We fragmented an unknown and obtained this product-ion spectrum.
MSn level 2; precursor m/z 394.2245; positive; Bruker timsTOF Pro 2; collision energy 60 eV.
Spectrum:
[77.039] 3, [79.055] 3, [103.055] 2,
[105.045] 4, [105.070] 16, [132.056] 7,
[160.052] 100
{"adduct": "[M+H]+", "formula": "C22H27N5O2", "smiles": "Cc1ccn2ncc(C(=O)NCC3(NC(C)c4ccccc4)CCOCC3)c2n1"}
